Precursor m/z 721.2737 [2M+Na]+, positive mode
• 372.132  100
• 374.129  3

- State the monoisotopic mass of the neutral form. 349.1418
- Give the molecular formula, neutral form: C15H20ClN7O
- Instrument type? Bruker timsTOF Pro 2
- Which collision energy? 20/40/60 eV combined
- Collision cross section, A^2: 273.3
